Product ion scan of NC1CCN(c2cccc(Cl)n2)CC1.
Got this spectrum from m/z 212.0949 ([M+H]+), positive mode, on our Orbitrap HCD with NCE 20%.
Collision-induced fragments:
**large** 141.0215, 195.0688
**medium** 212.0957
